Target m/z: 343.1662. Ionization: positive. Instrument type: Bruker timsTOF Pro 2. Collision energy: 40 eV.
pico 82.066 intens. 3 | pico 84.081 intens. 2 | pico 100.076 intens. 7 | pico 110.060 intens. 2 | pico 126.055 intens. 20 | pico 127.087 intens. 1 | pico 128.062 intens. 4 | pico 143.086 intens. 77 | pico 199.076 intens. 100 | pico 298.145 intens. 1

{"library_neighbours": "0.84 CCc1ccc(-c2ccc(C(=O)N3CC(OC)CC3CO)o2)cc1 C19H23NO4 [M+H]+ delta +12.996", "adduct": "[M+H]+", "candidate_formulas": "C13H28Cl2N4O2 (0.0 ppm), C18H27ClO4 (-2.5 ppm), C19H22N2O4 (+2.8 ppm), C13H31N2O2PS2 (+7.2 ppm); 57 CHNOPSFCl formulas within 10 ppm", "formula": "C19H22N2O4", "fragments": "199.076 C13H11O2+; 143.086 C11H11+; 128.062 C10H8+; 126.055 C6H8NO2+; 100.076 C5H10NO+", "smiles": "CCc1ccc(-c2ccc(C(=O)N3CCCC(O)(C(N)=O)C3)o2)cc1", "name": "1-[5-(4-ethylphenyl)furan-2-carbonyl]-3-hydroxypiperidine-3-carboxamide"}
